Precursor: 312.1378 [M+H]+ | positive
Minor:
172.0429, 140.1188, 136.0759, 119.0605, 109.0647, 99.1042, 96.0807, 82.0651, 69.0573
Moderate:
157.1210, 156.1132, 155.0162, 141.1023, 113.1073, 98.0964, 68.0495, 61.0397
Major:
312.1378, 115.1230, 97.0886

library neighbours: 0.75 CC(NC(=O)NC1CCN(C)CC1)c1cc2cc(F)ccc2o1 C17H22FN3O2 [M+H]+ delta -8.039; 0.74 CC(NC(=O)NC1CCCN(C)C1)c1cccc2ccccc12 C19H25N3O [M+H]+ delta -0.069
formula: C14H21N3O3S
smiles: Cc1ccc(S(=O)(=O)NC(=O)NN2CCCCCC2)cc1
name: tolazamide
instrument: Orbitrap ID-X
collision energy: NCE 20%
